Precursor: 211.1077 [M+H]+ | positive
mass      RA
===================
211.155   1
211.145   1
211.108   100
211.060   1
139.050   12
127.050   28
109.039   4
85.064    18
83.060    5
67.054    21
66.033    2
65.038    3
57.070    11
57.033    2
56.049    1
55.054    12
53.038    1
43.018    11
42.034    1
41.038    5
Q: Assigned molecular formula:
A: C10H14N2O3
Q: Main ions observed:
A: 127.050 C5H7N2O2+, 85.064 C5H9O+, 67.054 C5H7+
Q: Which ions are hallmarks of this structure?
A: 57.070 = butyl cation
Q: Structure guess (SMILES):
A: Cc1nn(C2CCOCC2)cc1C(=O)O
Q: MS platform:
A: Orbitrap ID-X
Q: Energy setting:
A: merged NCE 15/20/30/60
